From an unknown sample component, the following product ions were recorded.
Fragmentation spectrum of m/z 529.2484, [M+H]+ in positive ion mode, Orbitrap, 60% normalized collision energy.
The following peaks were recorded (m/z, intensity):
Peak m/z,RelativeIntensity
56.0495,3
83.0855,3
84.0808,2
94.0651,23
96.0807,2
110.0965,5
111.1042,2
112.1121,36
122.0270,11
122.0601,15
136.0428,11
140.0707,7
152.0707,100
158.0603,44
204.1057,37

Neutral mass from [M+H]+: 529.2484 - 1.0073 = 528.2411 Da.
Mass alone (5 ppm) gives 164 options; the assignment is C27H36N4O5S, error +0.9 ppm, RDBE 12.
Sub-formulas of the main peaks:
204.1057 C9H18NO2S+, loss of C18H19N3O3
158.0603 C10H8NO+, loss of C17H29N3O4S
152.0707 C8H10NO2+, loss of C19H27N3O3S
112.1121 C7H14N+, loss of C20H23N3O5S
94.0651 C6H8N+, loss of C21H29N3O5S
Product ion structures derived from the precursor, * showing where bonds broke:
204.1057 *C(C)C1CCN(S(=O)(=O)CC)CC1
158.0603 *C(=O)c1c(C)n(*)c2ccccc12
152.0707 *Cc1c(OC)cc(C)[nH]c1=O
112.1121 *C(C)C1CCN(*)CC1
Is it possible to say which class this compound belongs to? Organoheterocyclic compounds > Indoles and derivatives > Indolecarboxylic acids and derivatives
The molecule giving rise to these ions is CCS(=O)(=O)N1CCC(C(C)n2c(C)c(C(=O)NCc3c(OC)cc(C)[nH]c3=O)c3ccccc32)CC1 (C27H36N4O5S).
Stereo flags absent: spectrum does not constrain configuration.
